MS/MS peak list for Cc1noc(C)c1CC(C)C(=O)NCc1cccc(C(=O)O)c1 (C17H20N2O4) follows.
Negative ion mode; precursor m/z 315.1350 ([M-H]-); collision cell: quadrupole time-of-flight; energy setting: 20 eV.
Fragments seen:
Major (>30%): m/z 271.1457 [C16H19N2O2-] 315.1355 [C17H19N2O4-]
Moderate (5-30%): m/z 97.0665 138.0916 [C8H12NO-] 162.0926 [C10H12NO-]
Minor (<5%): m/z 164.0705 [C9H10NO2-]
CCS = 181.9
